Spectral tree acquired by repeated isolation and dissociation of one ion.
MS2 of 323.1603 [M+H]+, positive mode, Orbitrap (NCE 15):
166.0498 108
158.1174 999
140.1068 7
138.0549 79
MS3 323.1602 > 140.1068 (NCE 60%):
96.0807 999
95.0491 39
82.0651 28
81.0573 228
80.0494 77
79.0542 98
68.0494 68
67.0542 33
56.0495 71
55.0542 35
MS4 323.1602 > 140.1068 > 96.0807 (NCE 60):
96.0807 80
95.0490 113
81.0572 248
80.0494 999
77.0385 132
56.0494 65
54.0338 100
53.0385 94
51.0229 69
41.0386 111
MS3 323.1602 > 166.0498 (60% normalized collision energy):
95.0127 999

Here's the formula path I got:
C16H23N2O5+ -(C8H9NO4)-> C8H14NO+ -(C2H4O)-> C6H10N+
C16H23N2O5+ -(C8H15NO2)-> C8H8NO3+
FORMULA	C16H22N2O5
SMILES	CC(NC(=O)c1ccco1)C(=O)N1CCCC(CCC(=O)O)C1
